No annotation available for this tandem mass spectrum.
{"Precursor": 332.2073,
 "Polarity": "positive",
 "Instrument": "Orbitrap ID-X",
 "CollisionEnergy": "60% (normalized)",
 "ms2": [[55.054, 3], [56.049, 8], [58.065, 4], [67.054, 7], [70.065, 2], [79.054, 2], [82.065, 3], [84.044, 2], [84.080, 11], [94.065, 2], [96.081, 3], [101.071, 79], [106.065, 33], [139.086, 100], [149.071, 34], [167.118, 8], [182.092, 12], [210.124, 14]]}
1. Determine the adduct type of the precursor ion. [M+H]+
2. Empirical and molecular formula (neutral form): C17H25N5O2
3. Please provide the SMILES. Cc1ncccc1CNC(=O)N1CCC(N2CCCNC2=O)CC1
